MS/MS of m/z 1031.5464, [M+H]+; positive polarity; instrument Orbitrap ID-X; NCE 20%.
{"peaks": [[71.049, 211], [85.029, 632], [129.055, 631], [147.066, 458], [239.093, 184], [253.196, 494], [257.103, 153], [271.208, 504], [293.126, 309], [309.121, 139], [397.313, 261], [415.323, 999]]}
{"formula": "C51H82O21", "name": "Pseudoprotodioscin", "smiles": "CC1=C(CCC(C)COC2OC(CO)C(O)C(O)C2O)OC2CC3C4CC=C5CC(OC6OC(CO)C(OC7OC(C)C(O)C(O)C7O)C(O)C6OC6OC(C)C(O)C(O)C6O)CCC5(C)C4CCC3(C)C12"}
